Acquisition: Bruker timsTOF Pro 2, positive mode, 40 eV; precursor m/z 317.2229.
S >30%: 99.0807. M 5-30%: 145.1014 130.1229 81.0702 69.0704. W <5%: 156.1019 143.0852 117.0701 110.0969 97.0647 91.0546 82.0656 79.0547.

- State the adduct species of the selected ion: [M+H]+
- Formula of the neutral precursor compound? C19H28N2O2
- Annotation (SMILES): CN(CC1CCOCC1)C(=O)NCCC1Cc2ccccc2C1
